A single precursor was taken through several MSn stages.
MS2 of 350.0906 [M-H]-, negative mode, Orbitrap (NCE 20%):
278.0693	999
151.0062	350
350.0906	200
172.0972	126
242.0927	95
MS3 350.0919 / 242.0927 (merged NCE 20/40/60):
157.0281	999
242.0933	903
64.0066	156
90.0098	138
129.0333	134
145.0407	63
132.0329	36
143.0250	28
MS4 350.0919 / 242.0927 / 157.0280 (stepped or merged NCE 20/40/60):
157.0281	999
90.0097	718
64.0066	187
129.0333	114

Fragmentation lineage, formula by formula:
C16H17ClN3O4-, minus C3H5ClO2 gives C13H12N3O2-, minus C5H9O gives C8H3N3O-
- Empirical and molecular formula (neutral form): C16H18ClN3O4
- Predicted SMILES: O=C(O)CCN(CC1CCCO1)C(=O)c1cnn2cccc(Cl)c12
- Identity: 3-(1-{4-chloropyrazolo[1,5-a]pyridin-3-yl}-N-[(oxolan-2-yl)methyl]formamido)propanoic acid
